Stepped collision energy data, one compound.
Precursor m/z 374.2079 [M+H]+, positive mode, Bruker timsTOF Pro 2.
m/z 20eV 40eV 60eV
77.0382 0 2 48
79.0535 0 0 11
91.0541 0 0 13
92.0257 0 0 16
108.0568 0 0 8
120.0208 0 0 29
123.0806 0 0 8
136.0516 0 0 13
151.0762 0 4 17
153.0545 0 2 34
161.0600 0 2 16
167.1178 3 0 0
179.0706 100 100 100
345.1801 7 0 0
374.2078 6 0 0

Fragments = 179.0706 C10H11O3+, 161.0600 C10H9O2+, 153.0545 C8H9O3+, 151.0762 C9H11O2+, 91.0541 C7H7+, 79.0535 C6H7+, 77.0382 C6H5+
Formula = C20H27N3O4
Smiles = CCn1nccc1C1OCCC1CNCc1cc(OC)c2c(c1)OCCO2
